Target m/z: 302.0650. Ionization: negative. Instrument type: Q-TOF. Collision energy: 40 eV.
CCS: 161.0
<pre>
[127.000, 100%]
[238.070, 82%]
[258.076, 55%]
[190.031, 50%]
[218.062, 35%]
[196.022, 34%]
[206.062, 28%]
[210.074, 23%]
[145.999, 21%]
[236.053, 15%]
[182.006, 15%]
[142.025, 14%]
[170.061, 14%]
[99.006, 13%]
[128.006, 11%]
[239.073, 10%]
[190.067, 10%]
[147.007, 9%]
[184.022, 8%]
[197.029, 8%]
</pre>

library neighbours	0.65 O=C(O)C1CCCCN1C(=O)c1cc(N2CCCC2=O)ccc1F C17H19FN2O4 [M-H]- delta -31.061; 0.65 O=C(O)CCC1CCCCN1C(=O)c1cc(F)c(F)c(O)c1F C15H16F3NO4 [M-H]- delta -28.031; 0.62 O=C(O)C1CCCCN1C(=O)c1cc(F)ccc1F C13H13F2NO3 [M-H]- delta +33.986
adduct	[M-H]-
neutral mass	303.0718
formula	C13H12F3NO4
fragments	258.076 C12H11F3NO2-, 190.031 C10H5FNO2-, 127.000 C6HF2O-
neutral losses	CO2 (carbon dioxide) to 258.076
smiles	O=C(O)C1CCCCN1C(=O)c1cc(F)c(F)c(O)c1F
